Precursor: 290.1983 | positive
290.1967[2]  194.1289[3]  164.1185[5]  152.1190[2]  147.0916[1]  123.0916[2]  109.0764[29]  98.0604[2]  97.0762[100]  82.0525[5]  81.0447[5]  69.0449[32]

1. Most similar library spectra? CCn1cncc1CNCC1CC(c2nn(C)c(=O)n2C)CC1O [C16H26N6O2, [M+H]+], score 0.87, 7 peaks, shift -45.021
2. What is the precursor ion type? [M+H]+
3. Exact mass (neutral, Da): 289.1903
4. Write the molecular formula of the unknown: C15H23N5O
5. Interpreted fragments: 164.1185 C9H14N3+, 109.0764 C6H9N2+, 97.0762 C5H9N2+, 82.0525 C4H6N2+, 81.0447 C4H5N2+, 69.0449 C3H5N2+
6. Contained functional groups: secondary amine; imidazole; pyrazole
7. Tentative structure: CCn1cncc1CNC1CCOC1c1cn(C)nc1C
8. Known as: (2R,3S)-2-(1,3-dimethyl-1H-pyrazol-4-yl)-N-[(1-ethyl-1H-imidazol-5-yl)methyl]oxolan-3-amine
9. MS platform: Bruker timsTOF Pro 2
10. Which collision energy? 40 eV
11. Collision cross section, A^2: 166.7
